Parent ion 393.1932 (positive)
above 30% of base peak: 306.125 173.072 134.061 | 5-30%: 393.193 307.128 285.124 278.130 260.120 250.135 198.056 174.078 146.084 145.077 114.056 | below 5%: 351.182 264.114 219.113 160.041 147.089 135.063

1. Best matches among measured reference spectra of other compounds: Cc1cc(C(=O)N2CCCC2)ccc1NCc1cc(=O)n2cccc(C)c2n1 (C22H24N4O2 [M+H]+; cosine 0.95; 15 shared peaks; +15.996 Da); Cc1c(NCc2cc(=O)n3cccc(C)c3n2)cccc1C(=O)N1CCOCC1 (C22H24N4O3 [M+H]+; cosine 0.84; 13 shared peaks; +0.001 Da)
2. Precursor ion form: [M+H]+
3. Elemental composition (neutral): C22H24N4O3
4. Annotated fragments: 306.125 C18H16N3O2+, 173.072 C10H9N2O+, 134.061 C8H8NO+
5. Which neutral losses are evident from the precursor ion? C4H9NO (morpholine) to 306.125
6. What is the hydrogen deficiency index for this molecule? 13
7. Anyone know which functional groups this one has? amide, aniline nitrogen, benzene ring, pyridine, morpholine, pyrimidine
8. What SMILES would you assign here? Cc1cc(C(=O)N2CCOCC2)ccc1NCc1cc(=O)n2cccc(C)c2n1
9. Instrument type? Bruker timsTOF Pro 2
10. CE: 40 eV
11. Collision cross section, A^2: 198.5
